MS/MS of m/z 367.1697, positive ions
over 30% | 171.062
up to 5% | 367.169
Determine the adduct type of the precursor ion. [M+H]+. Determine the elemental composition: C16H20F2N6O2. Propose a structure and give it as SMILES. O=C(Cn1cnnn1)N1CCN(Cc2ccc(OCC(F)F)cc2)CC1. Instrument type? Bruker timsTOF Pro 2. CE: 20 eV. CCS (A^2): 186.4.
